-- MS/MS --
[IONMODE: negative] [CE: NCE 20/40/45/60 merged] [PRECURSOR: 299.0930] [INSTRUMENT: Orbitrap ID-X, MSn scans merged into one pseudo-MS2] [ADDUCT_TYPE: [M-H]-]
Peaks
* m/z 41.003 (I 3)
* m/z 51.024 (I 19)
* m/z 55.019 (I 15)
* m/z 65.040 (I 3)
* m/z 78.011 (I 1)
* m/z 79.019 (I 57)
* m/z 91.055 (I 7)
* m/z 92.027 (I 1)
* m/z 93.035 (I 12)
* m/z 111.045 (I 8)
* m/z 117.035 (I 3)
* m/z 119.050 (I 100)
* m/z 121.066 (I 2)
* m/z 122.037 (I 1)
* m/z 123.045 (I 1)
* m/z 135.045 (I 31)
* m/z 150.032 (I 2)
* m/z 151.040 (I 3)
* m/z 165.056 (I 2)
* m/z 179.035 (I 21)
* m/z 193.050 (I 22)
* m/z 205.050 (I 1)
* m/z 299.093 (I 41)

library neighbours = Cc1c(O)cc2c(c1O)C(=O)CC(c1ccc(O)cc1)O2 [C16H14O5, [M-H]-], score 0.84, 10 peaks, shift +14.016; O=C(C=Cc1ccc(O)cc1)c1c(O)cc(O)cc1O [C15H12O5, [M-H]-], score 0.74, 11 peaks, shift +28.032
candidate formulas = C12H19F3O3S (-1.4 ppm), C17H16O5 (+1.7 ppm), C15H18F2O2S (+2.4 ppm); 20 CHNOPSFCl formulas within 5 ppm
formula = C17H16O5
fragments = 193.050 C10H9O4-; 135.045 C8H7O2-; 119.050 C8H7O-
class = Flavans
np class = Shikimates and Phenylpropanoids / Flavonoids / Flavanones
name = Farrerol
smiles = Cc1c(O)c(C)c2c(c1O)C(=O)CC(c1ccc(O)cc1)O2
reported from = Rhododendron dauricum, Rhododendron farrerae and 3 more
